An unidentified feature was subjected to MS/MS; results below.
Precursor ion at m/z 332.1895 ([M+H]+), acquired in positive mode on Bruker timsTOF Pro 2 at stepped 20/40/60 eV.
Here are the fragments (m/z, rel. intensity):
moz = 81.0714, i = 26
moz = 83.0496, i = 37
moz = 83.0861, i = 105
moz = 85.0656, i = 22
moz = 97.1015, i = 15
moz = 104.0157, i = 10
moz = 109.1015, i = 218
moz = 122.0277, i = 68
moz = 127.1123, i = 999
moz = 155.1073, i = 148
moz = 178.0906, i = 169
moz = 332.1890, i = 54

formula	C16H29NO4S
smiles	CC(C)(C(=O)N1CCC(C)(C)S(=O)(=O)CC1)C1CCOCC1
